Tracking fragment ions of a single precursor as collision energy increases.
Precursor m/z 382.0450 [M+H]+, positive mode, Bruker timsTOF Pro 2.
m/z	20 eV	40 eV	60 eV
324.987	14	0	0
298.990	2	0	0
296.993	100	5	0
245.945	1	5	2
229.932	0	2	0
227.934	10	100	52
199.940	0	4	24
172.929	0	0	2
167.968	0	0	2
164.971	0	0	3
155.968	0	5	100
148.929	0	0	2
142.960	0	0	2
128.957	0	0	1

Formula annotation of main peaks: 324.987 C13H10ClN2O2S2+; 296.993 C12H10ClN2OS2+; 227.934 C8H3ClNOS2+; 199.940 C7H3ClNS2+
Assigned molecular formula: C16H16ClN3O2S2
2D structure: O=C(NC1CC1)C1CCCN1C(=O)c1csc(-c2ccc(Cl)s2)n1
State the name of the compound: 1-[2-(5-chlorothiophen-2-yl)-1,3-thiazole-4-carbonyl]-N-cyclopropylpyrrolidine-2-carboxamide
